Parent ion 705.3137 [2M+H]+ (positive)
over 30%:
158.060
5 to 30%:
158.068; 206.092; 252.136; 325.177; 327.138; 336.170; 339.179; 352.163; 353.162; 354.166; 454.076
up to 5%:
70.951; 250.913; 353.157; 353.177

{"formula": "C19H20N4O3", "groups": "amide; benzene ring; indole; pyrrolidine", "name": "2-[(3aS,6aS)-3a-(5-methyl-1,3,4-oxadiazol-2-yl)-hexahydro-1H-furo[3,4-c]pyrrole-5-carbonyl]-1-methyl-1H-indole", "smiles": "Cc1nnc(C23COCC2CN(C(=O)c2cc4ccccc4n2C)C3)o1", "instrument": "Bruker timsTOF Pro 2", "collision_energy": "40 eV", "ccs": "252.1"}
